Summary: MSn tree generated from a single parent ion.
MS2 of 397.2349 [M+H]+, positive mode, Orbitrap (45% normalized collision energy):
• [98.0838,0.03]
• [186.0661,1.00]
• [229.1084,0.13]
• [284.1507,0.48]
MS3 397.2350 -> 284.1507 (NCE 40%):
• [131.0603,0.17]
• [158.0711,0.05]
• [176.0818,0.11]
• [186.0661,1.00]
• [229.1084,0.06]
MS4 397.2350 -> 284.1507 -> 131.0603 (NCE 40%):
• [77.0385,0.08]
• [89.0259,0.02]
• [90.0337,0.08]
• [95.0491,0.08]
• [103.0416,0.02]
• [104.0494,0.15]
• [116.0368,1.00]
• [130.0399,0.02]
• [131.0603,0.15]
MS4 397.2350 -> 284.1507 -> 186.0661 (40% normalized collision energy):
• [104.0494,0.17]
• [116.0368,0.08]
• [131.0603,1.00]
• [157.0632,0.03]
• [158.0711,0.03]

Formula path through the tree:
C21H29N6O2+ -(C6H11NO)-> C15H18N5O+ -(C7H11N3O)-> C8H7N2+
C21H29N6O2+ -(C6H11NO)-> C15H18N5O+ -(C5H10N2)-> C10H8N3O+
1. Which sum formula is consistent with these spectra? C21H28N6O2
2. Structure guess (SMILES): CNc1ncnc2cc(C(=O)N3CCN(CC(=O)N4CCCCC4)CC3)ccc12
